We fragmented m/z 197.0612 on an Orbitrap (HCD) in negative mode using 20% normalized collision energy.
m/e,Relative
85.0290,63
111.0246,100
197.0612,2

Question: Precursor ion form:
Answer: [M-H]-
Question: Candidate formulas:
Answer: C5H12ClFN4O (+0.6 ppm), C7H16Cl2N2 (-2.9 ppm), C10H11FO3 (-3.8 ppm); 6 CHNOPSFCl formulas within 5 ppm
Question: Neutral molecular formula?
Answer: C10H11FO3
Question: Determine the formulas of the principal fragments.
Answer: 111.0246 C6H4FO-, 85.0290 C4H5O2-
Question: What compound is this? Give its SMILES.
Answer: CC(C)(Oc1ccc(F)cc1)C(=O)O
